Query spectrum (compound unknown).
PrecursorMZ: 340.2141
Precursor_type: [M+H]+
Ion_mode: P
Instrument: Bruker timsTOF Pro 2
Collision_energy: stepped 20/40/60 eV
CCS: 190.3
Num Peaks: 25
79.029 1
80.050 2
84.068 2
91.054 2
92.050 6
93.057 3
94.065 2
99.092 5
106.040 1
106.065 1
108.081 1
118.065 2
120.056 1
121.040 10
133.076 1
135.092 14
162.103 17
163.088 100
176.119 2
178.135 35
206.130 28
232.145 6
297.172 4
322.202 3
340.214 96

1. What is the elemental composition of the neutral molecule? C19H25N5O
2. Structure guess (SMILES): CC1CCc2n[nH]c(C(=O)N3CCN(Cc4ccccn4)CC3)c2C1
3. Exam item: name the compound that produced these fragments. 5-methyl-3-{4-[(pyridin-2-yl)methyl]piperazine-1-carbonyl}-4,5,6,7-tetrahydro-2H-indazole
